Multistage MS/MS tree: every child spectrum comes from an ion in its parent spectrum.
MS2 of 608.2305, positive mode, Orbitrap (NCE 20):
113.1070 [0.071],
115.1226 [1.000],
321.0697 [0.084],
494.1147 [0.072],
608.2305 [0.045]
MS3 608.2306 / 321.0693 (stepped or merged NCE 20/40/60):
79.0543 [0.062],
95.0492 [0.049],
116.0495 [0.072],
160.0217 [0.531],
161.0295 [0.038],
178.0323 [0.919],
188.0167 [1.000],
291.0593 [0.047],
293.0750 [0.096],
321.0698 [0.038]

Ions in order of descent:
C32H33F3N5O2S+, minus C14H20F3N3 gives C18H13N2O2S+
Adduct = [M+H]+
Formula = C32H32F3N5O2S
Class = Anilides
Name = ALW-II-41-27
Smiles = CCN1CCN(Cc2ccc(NC(=O)c3ccc(C)c(NC(=O)c4cncc(-c5cccs5)c4)c3)cc2C(F)(F)F)CC1
